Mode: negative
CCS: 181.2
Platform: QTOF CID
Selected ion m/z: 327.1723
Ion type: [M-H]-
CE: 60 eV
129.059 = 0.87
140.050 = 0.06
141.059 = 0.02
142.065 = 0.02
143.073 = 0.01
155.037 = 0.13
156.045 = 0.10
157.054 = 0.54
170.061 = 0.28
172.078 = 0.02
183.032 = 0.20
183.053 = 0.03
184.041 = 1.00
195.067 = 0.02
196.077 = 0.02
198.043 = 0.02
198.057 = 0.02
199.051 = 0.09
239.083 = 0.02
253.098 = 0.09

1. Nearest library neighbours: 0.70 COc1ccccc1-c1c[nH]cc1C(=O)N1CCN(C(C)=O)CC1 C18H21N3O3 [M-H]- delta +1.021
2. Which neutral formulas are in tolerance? C19H24N2O3 (+2.7 ppm), C9H25FN8O2S (-2.9 ppm), C12H21FN8O2 (+7.4 ppm); 38 CHNOPSFCl formulas within 10 ppm
3. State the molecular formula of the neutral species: C19H24N2O3
4. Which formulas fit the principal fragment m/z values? 184.041 C11H6NO2-, 183.032 C11H5NO2-, 170.061 C11H8NO-, 157.054 C10H7NO-, 129.059 C9H7N-
5. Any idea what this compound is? 4-[4-(3-methoxyphenyl)-1H-pyrrole-3-carbonyl]-2,2,6-trimethylmorpholine
6. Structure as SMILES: COc1cccc(-c2c[nH]cc2C(=O)N2CC(C)OC(C)(C)C2)c1
